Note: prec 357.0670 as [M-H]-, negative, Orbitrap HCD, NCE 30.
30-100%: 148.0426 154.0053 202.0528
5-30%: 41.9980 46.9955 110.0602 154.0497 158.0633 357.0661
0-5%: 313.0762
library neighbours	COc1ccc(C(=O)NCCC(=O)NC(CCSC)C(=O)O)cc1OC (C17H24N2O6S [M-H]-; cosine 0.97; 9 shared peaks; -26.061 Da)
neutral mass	358.0754
formula	C15H19ClN2O4S
precursor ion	C15H18ClN2O4S-
smiles	CSCCC(NC(=O)CCNC(=O)c1ccc(Cl)cc1)C(=O)O
